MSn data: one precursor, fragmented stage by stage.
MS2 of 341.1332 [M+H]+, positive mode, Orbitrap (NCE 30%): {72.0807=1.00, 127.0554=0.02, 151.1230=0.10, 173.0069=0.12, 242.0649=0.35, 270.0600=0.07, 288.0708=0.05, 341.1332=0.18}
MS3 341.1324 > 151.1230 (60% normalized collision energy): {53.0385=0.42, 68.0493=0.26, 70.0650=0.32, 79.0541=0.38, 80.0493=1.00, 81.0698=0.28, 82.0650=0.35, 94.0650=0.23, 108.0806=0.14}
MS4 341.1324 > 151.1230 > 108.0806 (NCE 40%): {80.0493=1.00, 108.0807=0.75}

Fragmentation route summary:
C16H22FN2O3S+ -(C7H7FO3S)-> C9H15N2+ -(C2H5N)-> C7H10N+
FORMULA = C16H21FN2O3S
SMILES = Cc1cc(F)cc(S(=O)(=O)N2CCC(C(=O)N3CCCC3)C2)c1
